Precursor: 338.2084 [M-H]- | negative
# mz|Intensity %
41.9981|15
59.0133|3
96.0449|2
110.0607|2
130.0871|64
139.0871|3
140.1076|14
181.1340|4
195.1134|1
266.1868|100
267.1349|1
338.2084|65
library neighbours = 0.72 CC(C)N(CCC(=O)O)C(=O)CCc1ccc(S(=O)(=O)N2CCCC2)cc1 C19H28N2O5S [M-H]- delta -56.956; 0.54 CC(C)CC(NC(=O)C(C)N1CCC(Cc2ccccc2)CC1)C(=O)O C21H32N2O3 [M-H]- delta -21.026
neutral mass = 339.2158
candidate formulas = C17H29N3O4 (-0.4 ppm), C17H35ClFNS (-1.8 ppm), C10H26FN9O3 (+4.2 ppm); 11 CHNOPSFCl formulas within 5 ppm
formula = C17H29N3O4
fragments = 266.1868 C14H24N3O2-, 181.1340 C10H17N2O-, 140.1076 C8H14NO-, 130.0871 C6H12NO2-, 41.9981 CNO-
smiles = CC(C)N(CCC(=O)O)C(=O)C1CCCN(C(=O)N2CCCC2)C1
instrument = Orbitrap ID-X
collision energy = merged NCE 20/30/60
